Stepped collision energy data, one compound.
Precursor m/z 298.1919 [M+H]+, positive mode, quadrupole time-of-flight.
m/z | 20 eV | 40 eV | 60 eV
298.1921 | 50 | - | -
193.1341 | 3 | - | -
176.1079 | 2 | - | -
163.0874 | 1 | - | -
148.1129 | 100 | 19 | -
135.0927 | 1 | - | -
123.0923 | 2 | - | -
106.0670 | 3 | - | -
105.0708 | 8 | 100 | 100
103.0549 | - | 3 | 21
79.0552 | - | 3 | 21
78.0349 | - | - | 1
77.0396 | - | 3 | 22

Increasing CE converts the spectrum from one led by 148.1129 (C10H14N+) to one led by 105.0708 (C8H9+).
fragments	148.1129 C10H14N+, 105.0708 C8H9+, 103.0549 C8H7+, 79.0552 C6H7+, 77.0396 C6H5+
formula	C18H23N3O
smiles	CN(CCc1ccccc1)CC(=O)NCCc1ccccn1
